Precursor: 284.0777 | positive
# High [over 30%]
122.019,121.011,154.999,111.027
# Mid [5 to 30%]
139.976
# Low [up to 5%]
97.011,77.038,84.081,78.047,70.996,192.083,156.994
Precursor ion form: [M+H]+. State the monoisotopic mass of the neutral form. 283.0701. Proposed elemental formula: C13H17NO2S2. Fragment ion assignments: 154.999 C7H7S2+, 122.019 C7H6S+, 121.011 C7H5S+. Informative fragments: 84.081 = tetrahydropyridinium (piperidine type). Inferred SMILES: O=C(C1SCCc2sccc21)N1CCCC(O)C1. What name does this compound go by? 1-{4H,6H,7H-thieno[3,2-c]thiopyran-4-carbonyl}piperidin-3-ol. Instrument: Bruker timsTOF Pro 2. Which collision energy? 60 eV. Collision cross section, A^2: 158.6.
